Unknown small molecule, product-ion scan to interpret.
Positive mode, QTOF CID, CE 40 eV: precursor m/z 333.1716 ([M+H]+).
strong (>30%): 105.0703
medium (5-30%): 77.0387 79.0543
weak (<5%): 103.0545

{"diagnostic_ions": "77.0387 = phenyl", "formula": "C20H20N4O", "groups": "amide, benzene ring, pyridine", "smiles": "Cc1cnc(C(=O)N(Cc2ccccn2)Cc2ccccc2C)cn1"}
